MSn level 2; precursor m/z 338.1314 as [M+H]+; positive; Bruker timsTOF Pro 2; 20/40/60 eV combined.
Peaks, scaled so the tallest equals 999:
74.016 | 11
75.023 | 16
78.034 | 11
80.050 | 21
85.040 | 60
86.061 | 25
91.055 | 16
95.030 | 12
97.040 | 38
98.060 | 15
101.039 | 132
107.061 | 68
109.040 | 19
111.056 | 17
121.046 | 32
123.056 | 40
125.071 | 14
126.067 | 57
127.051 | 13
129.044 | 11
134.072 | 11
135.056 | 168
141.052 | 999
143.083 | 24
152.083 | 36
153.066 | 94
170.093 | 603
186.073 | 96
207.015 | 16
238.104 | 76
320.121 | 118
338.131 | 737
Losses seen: H2O (water) to 320.121. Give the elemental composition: C16H17F2N3O3. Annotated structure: Cc1cc(F)c(CC(=O)NC2COCC2Oc2cn[nH]c2)cc1F.
